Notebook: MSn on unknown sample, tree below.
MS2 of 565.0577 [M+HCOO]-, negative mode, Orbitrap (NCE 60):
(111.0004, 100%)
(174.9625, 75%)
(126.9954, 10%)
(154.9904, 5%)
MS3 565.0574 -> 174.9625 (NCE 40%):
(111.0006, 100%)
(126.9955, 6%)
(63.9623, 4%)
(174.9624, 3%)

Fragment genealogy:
C21H18ClF4N4O6S- -(C15H14F4N4O4)-> C6H4ClO2S-
Give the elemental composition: C20H17ClF4N4O4S. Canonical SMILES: NC(=O)C(CCC(F)(F)F)N(Cc1ccc(-c2ncon2)cc1F)S(=O)(=O)c1ccc(Cl)cc1. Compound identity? Avagacestat.
